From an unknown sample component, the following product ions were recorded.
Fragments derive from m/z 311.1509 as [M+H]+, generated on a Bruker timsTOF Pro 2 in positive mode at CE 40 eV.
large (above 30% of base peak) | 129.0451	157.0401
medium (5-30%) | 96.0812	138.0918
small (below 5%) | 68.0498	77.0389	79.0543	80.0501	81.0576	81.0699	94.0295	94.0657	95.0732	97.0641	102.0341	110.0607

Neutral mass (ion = [M+H]+): 311.1509 - 1.0073 = 310.1436 Da.
Elemental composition C17H18N4O2 (+2.1 ppm, RDBE 11), picked from 33 formulas within 10 ppm.
Peak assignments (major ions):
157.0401 C9H5N2O+, loss of C8H14N2O
138.0918 C8H12NO+, loss of C9H7N3O
129.0451 C8H5N2+, loss of C9H14N2O2
102.0341 C7H4N+, loss of C10H15N3O2
96.0812 C6H10N+, loss of C11H9N3O2
Structural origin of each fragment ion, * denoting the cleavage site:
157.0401 *C(=O)c1ccc2nccnc2c1
138.0918 *CC(C)c1c(C)noc1C
129.0451 *c1ccc2nccnc2c1
Taken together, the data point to Cc1noc(C)c1C(C)CNC(=O)c1ccc2nccnc2c1 (C17H18N4O2).
